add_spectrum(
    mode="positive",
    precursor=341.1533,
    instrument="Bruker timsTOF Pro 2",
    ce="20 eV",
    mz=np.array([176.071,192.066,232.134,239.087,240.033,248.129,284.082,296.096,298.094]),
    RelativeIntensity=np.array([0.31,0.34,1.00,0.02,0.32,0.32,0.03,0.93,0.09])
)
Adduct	[M+H]+
Neutral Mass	340.1457
Neutral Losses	C2H7N (dimethylamine or ethylamine) to 296.096
Formula	C16H24N2O4S
Smiles	CN(C)S(=O)(=O)c1ccc2c(c1)CCN2CC(=O)OC(C)(C)C
